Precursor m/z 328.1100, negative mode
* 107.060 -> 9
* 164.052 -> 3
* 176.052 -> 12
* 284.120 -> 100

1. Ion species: [M-H]-
2. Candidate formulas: C17H16FN3O3 (-0.9 ppm), C16H21ClFNO3 (-6.5 ppm), C17H19N3O2S (-7.7 ppm), C14H20ClN3O4 (+9.2 ppm); 57 CHNOPSFCl formulas within 10 ppm
3. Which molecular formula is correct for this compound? C17H16FN3O3
4. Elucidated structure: Cc1ncc(C(=O)N2CCc3cc(F)c(C(=O)O)cc3C2)c(C)n1
5. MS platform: Bruker timsTOF Pro 2
6. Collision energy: 20 eV
7. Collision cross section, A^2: 205.7
